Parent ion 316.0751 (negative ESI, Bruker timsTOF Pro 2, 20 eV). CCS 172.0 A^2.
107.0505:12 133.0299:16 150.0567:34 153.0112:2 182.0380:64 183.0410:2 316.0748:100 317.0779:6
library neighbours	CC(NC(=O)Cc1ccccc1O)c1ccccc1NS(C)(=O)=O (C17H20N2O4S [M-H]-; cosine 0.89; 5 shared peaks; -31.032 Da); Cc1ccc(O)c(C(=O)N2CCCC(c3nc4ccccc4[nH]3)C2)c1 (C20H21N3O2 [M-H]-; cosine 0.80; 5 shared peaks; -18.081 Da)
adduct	[M-H]-
candidate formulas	C17H16ClNO3 (+1.6 ppm), C15H18ClF2NS (+2.3 ppm), C9H20ClN3O5S (+3.6 ppm); 61 CHNOPSFCl formulas within 10 ppm
formula	C17H16ClNO3
fragments	182.0380 C9H9ClNO-, 150.0567 C8H8NO2-, 133.0299 C8H5O2-, 107.0505 C7H7O-
rdbe	10
smiles	C(C(=O)NCc1cc(Cl)cc2c1OCC2)c1ccccc1O
